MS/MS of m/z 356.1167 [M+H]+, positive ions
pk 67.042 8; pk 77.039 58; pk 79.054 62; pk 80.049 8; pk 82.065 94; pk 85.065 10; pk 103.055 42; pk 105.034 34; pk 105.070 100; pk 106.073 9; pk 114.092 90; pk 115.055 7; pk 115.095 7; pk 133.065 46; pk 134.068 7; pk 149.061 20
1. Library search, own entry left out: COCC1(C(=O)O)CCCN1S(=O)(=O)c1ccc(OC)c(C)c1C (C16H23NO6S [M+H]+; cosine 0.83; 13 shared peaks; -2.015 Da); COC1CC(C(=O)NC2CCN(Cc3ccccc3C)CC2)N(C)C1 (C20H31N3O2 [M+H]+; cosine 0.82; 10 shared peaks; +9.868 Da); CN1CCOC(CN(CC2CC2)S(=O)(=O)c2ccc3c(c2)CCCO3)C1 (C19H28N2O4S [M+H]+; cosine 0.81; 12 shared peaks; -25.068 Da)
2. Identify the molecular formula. C16H21NO6S
3. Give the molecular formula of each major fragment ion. 114.092 C6H12NO+; 105.070 C8H9+; 82.065 C5H8N+
4. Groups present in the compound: carboxylic acid, methoxy, sulfonamide, benzene ring, pyrrolidine
5. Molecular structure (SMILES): COCC1(C(=O)O)CCCN1S(=O)(=O)c1ccc2c(c1)CCCO2
6. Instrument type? Bruker timsTOF Pro 2
7. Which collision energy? 60 eV
8. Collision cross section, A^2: 174.3
